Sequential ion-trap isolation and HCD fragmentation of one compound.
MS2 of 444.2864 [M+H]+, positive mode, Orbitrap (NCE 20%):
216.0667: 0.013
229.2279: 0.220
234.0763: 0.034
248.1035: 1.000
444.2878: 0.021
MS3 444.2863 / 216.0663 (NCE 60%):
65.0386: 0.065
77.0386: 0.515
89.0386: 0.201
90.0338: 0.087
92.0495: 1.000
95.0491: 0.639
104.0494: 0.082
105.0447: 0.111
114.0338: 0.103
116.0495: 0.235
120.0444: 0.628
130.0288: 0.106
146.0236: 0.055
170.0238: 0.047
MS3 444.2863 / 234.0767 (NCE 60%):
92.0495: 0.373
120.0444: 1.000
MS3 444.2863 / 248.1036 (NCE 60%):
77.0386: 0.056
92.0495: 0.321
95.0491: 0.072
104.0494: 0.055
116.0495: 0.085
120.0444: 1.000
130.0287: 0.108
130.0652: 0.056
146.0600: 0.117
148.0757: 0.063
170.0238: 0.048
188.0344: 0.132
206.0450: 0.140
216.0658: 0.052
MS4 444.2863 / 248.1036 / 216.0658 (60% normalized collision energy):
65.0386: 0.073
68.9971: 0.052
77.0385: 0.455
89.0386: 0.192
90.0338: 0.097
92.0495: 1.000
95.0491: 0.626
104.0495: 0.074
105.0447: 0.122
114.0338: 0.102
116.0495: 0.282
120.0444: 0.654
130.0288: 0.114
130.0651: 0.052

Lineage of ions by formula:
C25H38N3O4+, minus C13H28N2O gives C12H10NO3+
C25H38N3O4+, minus C13H24O gives C12H14N3O3+, minus H4N2 gives C12H10NO3+
Give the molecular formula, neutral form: C25H37N3O4. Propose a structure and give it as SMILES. CCCCCCCCCCCCC(=O)NNC(=O)c1c(O)c2ccccc2n(CC)c1=O.
